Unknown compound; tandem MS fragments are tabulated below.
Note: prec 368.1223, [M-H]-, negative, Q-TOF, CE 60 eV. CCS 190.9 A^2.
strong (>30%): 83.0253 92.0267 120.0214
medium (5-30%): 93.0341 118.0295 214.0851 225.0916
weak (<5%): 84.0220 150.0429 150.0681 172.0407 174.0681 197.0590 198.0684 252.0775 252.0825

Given [M-H]-, one obtains M = 368.1223 + 1.0073 = 369.1296 Da.
Of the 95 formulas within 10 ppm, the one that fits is C17H18F3N3O3 (-1.2 ppm, RDBE 9).
Peak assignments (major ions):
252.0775 C14H10N3O2-, loss of C3H7F3O
214.0851 C11H11F3N-, loss of C6H6N2O3
150.0429 C7H6N2O2-, loss of C10H11F3NO
118.0295 C7H4NO-, loss of C10H13F3N2O2
93.0341 C6H5O-, loss of C11H12F3N3O2
83.0253 C3H3N2O-, loss of C14H14F3NO2
Fragment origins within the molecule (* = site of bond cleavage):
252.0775 *c1ccc(C(=O)NC2(c3noc(*)n3)CCCC2)cc1
118.0295 *NC(=O)c1ccc(*)cc1
93.0341 *Oc1ccc(*)cc1
83.0253 *c1noc(C)n1
Record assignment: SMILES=Cc1nc(C2(NC(=O)c3ccc(OCC(F)(F)F)cc3)CCCC2)no1; formula=C17H18F3N3O3
